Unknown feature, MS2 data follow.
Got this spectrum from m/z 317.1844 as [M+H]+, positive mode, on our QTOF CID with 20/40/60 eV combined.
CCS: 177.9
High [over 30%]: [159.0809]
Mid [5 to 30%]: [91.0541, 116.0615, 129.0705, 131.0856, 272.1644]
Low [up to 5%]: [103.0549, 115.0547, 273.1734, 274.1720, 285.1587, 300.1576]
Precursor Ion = C18H25N2O3+
Fragments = 272.1644 C17H22NO2+; 159.0809 C11H11O+; 91.0541 C7H7+
Formula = C18H24N2O3
Rdbe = 8
Groups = amide, methoxy, benzene ring, pyrrolidine
Smiles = COCC1(C(N)=O)CCCN1C(=O)c1ccc2c(c1)CCCC2
